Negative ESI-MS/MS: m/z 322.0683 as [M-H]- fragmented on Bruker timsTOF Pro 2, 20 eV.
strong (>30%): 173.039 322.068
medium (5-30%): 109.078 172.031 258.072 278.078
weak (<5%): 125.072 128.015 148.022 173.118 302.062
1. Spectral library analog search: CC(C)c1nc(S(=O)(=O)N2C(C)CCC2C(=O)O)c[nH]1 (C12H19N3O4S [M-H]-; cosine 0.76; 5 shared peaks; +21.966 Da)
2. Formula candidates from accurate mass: C11H15F2N3O4S (+1.4 ppm), C12H18ClNO7 (-5.0 ppm), C13H14ClN5O3 (-9.1 ppm); 76 CHNOPSFCl formulas within 10 ppm
3. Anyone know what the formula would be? C11H15F2N3O4S
4. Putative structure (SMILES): CC(C)c1nc(S(=O)(=O)N2CC(F)(F)CC2C(=O)O)c[nH]1
5. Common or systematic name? (2R)-4,4-difluoro-1-{[2-(propan-2-yl)-1H-imidazol-4-yl]sulfonyl}pyrrolidine-2-carboxylic acid
